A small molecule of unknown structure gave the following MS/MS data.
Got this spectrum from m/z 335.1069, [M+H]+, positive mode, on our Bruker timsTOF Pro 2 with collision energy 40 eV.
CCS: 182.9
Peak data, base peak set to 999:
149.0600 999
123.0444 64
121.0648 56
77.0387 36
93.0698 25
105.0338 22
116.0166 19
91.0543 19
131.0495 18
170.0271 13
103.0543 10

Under [M+H]+, neutral M equals 335.1069 - 1.0073 = 334.0996 Da.
90 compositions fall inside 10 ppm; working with C16H18N2O4S (+2.7 ppm; RDBE 9).
Here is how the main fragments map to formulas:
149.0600 C9H9O2+, loss of C7H10N2O2S
123.0444 C7H7O2+, loss of C9H12N2O2S
121.0648 C8H9O+, loss of C8H10N2O3S
77.0387 C6H5+, loss of C10H14N2O4S; phenyl
Candidate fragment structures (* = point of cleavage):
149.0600 *Cc1ccc2c(c1)OCCO2
Final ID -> Cc1csc(=O)n1CCC(=O)NCc1ccc2c(c1)OCCO2 | C16H18N2O4S
